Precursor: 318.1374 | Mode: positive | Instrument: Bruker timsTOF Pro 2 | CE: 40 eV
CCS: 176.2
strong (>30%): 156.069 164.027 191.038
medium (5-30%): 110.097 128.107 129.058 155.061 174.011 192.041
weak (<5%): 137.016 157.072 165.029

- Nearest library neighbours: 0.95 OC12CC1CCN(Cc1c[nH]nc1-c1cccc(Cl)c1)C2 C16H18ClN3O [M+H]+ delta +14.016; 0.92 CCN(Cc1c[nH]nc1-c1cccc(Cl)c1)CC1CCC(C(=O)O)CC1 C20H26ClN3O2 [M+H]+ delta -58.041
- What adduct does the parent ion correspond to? [M+H]+
- What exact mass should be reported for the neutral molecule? 317.1295
- What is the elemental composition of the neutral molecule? C17H20ClN3O
- What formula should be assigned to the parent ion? C17H21ClN3O+
- RDBE: 9
- Report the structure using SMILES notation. c1cc(Cl)cc(-c2n[nH]cc2CN2CC(C3CCOC3)C2)c1
- Identify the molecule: 3-(3-chlorophenyl)-4-{[3-(oxolan-3-yl)azetidin-1-yl]methyl}-1H-pyrazole
